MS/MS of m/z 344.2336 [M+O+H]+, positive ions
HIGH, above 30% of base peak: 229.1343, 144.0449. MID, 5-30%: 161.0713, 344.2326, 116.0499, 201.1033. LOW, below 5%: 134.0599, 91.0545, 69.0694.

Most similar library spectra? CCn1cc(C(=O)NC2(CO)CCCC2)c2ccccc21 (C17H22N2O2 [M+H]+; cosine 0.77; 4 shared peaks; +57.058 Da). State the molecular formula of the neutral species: C20H29N3O. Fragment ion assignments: 229.1343 C14H17N2O+, 201.1033 C12H13N2O+, 161.0713 C9H9N2O+, 144.0449 C9H6NO+, 116.0499 C8H6N+. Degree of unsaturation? 8. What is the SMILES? CC(C)(CCN1CCCCCC1)NC(=O)c1cccc(CC#N)c1. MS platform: Bruker timsTOF Pro 2. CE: 20/40/60 eV combined. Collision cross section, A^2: 189.9.
